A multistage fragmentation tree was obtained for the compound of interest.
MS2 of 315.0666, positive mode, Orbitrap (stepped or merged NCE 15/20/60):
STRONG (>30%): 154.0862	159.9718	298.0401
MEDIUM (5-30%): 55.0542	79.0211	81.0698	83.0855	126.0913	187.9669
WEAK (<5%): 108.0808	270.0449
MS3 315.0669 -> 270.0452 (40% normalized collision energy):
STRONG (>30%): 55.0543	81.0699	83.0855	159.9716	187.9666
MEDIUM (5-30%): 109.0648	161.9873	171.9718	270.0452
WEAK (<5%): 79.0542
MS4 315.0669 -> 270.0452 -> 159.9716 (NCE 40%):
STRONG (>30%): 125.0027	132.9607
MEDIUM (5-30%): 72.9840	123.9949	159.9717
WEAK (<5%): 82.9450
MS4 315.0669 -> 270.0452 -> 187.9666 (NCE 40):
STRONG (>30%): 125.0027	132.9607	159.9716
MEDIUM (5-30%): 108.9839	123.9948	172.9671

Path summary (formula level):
C14H17Cl2N2O2+ -(CH3NO)-> C13H14Cl2NO+ -(C7H10O)-> C6H4Cl2N+
C14H17Cl2N2O2+ -(CH3NO)-> C13H14Cl2NO+ -(C6H10)-> C7H4Cl2NO+
Adduct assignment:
[M+H]+
Elemental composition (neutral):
C14H16Cl2N2O2
Give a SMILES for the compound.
NC(=O)C1CCCCC1C(=O)Nc1ccc(Cl)c(Cl)c1
Molecule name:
Lu AF21934
